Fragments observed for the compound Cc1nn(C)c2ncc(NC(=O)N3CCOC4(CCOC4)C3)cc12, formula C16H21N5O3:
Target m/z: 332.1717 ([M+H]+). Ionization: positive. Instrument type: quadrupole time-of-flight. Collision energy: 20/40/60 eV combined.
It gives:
    119.0249[8]
    121.0407[2] <C6H5N2O+>
    144.1024[3] <C7H14NO2+>
    148.0515[7]
    174.0541[4]
    189.0784[100] <C9H9N4O+>
    332.1723[36] <C16H22N5O3+>
